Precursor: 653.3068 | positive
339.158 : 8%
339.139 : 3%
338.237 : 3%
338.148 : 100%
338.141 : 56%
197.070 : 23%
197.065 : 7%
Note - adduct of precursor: [2M+Na]+. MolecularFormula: C17H21N3O3. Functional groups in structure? alcohol; urea; benzene ring. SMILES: O=C(NCc1cc(-c2ccccc2)no1)NC1CCC(O)CC1. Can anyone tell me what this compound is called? 1-(4-hydroxycyclohexyl)-3-[(3-phenyl-1,2-oxazol-5-yl)methyl]urea. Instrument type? Bruker timsTOF Pro 2. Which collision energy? 20/40/60 eV combined. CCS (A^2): 257.4.
